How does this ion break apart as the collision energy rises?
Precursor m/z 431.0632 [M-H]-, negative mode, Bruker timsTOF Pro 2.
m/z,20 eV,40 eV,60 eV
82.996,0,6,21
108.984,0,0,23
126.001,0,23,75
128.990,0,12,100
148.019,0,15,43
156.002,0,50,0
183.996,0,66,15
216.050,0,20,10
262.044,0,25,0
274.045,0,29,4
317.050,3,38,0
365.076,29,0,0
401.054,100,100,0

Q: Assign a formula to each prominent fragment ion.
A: 401.054 C20H15ClFN2O2S-; 365.076 C20H14FN2O2S-; 317.050 C16H11ClFN2O2-; 274.045 C15H10ClFNO-; 262.044 C14H10ClFNO-; 156.002 C7H4ClFN-; 126.001 C5H4NOS-; 108.984 C6H2Cl-
Q: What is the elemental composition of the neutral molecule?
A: C21H18ClFN2O3S
Q: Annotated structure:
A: O=C(NC(CO)c1ccc(Cl)c(F)c1)c1ccc(CNC(=O)c2cccs2)cc1
